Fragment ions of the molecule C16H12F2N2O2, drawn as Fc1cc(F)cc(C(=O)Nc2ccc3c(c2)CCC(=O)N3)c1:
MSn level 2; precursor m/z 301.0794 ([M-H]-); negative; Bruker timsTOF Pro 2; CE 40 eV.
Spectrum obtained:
**+++ [over 30%]** 93.0148 [C6H2F-],113.0212 [C6H3F2-],187.0518 [C10H7N2O2-]
**++ [5 to 30%]** 73.0089 [C6H-],159.0562 [C9H7N2O-],169.0411 [C10H5N2O-],185.0355
**+ [up to 5%]** 142.0294 [C9H4NO-]
CCS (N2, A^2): 169.9
